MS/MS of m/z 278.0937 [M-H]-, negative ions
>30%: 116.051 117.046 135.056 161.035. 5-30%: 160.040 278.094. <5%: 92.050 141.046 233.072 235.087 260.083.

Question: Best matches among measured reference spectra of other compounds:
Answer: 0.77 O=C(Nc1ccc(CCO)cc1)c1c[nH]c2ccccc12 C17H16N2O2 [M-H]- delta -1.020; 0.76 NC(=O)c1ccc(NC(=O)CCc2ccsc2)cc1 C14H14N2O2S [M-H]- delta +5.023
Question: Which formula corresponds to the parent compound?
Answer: C16H13N3O2
Question: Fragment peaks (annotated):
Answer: 260.083 C16H10N3O-; 161.035 C8H5N2O2-; 135.056 C7H7N2O-; 117.046 C7H5N2-; 116.051 C8H6N-
Question: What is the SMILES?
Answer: NC(=O)c1ccccc1NC(=O)c1c[nH]c2ccccc12
Question: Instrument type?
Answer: Bruker timsTOF Pro 2
Question: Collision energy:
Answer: 20/40/60 eV combined
Question: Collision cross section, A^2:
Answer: 165.8
